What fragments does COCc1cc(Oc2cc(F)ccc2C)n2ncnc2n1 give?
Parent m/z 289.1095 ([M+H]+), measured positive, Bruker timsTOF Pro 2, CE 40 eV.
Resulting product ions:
# high, above 30% of base peak
83.0298 [C5H4F+],109.0453 [C7H6F+],149.0465,181.0723 [C7H9N4O2+],258.0915 [C13H11FN4O+],289.1098 [C14H14FN4O2+]
# mid, 5-30%
121.0511 [C5H5N4+],122.0354,136.0560,139.0617 [C5H7N4O+],153.0769 [C6H9N4O+],164.0696,174.0482,203.0740 [C10H8FN4+],217.0886 [C11H10FN4+],229.0887 [C12H10FN4+],245.0840 [C12H10FN4O+]
# low, below 5%
134.0404,134.0592,135.0623
Ion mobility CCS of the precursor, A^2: 163.6
